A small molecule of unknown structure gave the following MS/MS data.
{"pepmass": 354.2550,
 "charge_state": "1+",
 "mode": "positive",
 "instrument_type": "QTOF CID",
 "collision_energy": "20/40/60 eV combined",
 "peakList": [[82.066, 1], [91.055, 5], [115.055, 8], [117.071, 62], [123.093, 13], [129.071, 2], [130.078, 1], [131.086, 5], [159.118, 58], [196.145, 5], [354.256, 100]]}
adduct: [M+H]+
formula: C22H31N3O
smiles: Cc1nn(C)c(C)c1CC(C)C(=O)NC1c2ccccc2CCC1(C)C
